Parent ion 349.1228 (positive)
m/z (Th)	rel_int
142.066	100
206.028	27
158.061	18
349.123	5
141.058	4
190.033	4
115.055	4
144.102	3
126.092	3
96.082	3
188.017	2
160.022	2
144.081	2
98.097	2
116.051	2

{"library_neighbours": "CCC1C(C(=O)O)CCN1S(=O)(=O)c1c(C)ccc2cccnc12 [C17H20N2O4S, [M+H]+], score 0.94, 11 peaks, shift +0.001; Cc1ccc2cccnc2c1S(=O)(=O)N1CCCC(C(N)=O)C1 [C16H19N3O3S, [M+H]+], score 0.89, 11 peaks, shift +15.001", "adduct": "[M+H]+", "formula": "C17H20N2O4S", "fragments": "206.028 C10H8NO2S+; 190.033 C10H8NOS+; 142.066 C10H8N+", "smiles": "Cc1ccc2cccnc2c1S(=O)(=O)N1CCC(C(=O)O)C(C)C1", "instrument": "Bruker timsTOF Pro 2", "collision_energy": "40 eV", "ccs": "175.6"}
